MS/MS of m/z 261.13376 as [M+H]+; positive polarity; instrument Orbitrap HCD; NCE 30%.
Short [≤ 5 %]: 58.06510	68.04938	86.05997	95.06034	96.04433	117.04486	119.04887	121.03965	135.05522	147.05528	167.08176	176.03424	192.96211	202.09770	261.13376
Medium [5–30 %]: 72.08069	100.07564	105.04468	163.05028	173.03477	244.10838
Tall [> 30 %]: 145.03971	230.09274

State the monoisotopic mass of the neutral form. 260.1273
State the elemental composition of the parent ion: C13H17N4O2+
Identify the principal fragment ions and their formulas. 230.09274 C12H12N3O2+; 173.03477 C9H5N2O2+; 145.03971 C8H5N2O+
Which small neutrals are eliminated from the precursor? CH5N (methylamine) to 230.09274
Elemental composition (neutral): C13H16N4O2
Structure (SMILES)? CNC(C)CNC(=O)c1cc(-c2ccccn2)no1
